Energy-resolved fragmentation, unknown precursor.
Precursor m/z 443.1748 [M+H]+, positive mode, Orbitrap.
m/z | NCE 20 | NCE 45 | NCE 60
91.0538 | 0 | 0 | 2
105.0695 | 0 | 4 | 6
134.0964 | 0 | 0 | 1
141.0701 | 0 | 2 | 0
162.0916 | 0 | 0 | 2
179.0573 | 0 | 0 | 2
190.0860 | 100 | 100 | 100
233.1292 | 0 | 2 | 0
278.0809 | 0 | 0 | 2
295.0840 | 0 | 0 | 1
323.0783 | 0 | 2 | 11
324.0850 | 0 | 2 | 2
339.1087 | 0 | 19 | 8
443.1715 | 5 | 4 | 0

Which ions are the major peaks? 190.0860 C11H12NO2+
Based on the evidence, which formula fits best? C22H26N4O4S
Best-matching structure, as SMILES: O=C(NCCN1c2ccccc2N(C2CC2)S1(=O)=O)c1ccc(N2CCOCC2)cc1
What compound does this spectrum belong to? N-[2-(3-cyclopropyl-2,2-dioxo-1,3-dihydro-2lambda6,1,3-benzothiadiazol-1-yl)ethyl]-4-(morpholin-4-yl)benzamide
